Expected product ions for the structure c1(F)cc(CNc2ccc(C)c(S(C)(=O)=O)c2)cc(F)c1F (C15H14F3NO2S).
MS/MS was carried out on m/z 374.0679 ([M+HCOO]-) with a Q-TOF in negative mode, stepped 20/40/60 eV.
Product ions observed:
m/z       rel_int %
===================
78.9856   6
90.9989   2
111.0056  35
131.0117  44
196.0438  18
328.0634  100
Ion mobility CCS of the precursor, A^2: 181.3
